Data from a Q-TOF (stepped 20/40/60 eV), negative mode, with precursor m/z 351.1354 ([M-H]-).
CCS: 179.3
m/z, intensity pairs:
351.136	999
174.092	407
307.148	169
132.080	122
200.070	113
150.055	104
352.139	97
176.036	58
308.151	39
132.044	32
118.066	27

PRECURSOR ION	C20H19N2O4-
FRAGMENTS	307.148 C19H19N2O2-, 200.070 C12H10NO2-, 174.092 C11H12NO-, 150.055 C8H8NO2-, 132.080 C9H10N-
FORMULA	C20H20N2O4
RDBE	12
GROUPS	carboxylic acid, amide, lactam, benzene ring
SMILES	Cc1ccc(C(=O)O)cc1NC(=O)Cc1ccc(N2CCCC2=O)cc1
